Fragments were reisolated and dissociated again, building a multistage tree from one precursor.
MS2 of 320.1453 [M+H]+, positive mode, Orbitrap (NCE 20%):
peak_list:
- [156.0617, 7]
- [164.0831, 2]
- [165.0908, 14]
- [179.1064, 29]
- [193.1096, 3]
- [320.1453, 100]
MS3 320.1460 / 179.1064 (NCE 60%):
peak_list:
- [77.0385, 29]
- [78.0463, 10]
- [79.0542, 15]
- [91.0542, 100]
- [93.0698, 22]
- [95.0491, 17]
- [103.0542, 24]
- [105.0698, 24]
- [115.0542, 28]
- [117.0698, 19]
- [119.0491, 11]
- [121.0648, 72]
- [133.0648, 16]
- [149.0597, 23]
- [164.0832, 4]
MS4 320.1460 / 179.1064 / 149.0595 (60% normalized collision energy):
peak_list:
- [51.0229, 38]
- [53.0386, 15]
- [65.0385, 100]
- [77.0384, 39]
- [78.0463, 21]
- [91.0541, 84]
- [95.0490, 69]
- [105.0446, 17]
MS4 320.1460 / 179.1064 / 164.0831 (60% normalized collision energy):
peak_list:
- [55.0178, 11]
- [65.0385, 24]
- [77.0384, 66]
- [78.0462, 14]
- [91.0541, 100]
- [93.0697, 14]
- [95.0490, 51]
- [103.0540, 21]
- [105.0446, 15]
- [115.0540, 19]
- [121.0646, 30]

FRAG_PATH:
C18H20F2NO2+, minus C7H5F2N gives C11H15O2+, minus C2H6 gives C9H9O2+
C18H20F2NO2+, minus C7H5F2N gives C11H15O2+, minus CH3 gives C10H12O2+
Formula: C18H19F2NO2. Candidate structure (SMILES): COc1cc2c(cc1OC)CN(Cc1cc(F)cc(F)c1)CC2. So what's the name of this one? 2-[(3,5-difluorophenyl)methyl]-6,7-dimethoxy-1,2,3,4-tetrahydroisoquinoline.
